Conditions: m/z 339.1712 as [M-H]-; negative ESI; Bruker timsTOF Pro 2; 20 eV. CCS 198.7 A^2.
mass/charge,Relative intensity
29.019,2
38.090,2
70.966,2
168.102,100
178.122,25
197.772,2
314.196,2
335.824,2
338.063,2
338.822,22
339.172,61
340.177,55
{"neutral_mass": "340.1787", "candidate_formulas": "C20H24N2O3 (-0.6 ppm), C14H29ClN2O5 (+5.8 ppm), C18H23F3N2O (+6.6 ppm), C15H30ClFN2OS (+9.8 ppm), C21H22F2N2 (+9.9 ppm); 43 CHNOPSFCl formulas within 10 ppm", "formula": "C20H24N2O3", "precursor_ion": "C20H23N2O3-", "fragments": "168.102 C9H14NO2-", "rdbe": "10", "smiles": "Cc1ccc(-c2cc(CN3C(C(=O)O)CC4CCCCC43)on2)cc1", "name": "1-{[3-(4-methylphenyl)-1,2-oxazol-5-yl]methyl}-octahydro-1H-indole-2-carboxylic acid"}
